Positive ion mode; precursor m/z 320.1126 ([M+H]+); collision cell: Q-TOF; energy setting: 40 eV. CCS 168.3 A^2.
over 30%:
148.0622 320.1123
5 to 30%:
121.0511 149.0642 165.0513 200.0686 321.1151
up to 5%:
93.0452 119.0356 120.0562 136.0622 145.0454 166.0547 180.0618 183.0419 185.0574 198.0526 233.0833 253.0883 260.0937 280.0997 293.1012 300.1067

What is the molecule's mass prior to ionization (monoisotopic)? 319.1045. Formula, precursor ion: C15H13F3N5+. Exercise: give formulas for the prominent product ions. 300.1067 C15H12F2N5+; 200.0686 C10H9F3N+; 185.0574 C10H8F3+; 165.0513 C10H7F2+; 148.0622 C6H6N5+; 121.0511 C5H5N4+. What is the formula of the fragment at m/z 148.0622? C6H6N5+. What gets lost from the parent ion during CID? FH (hydrogen fluoride) to 300.1067. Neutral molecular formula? C15H12F3N5. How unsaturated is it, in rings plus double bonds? 11. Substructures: aniline nitrogen; benzene ring; pyrazole; pyrimidine; trifluoromethyl. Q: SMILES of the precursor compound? FC(F)(F)c1cccc2c1CN(c1ncnc3[nH]ncc13)CC2.
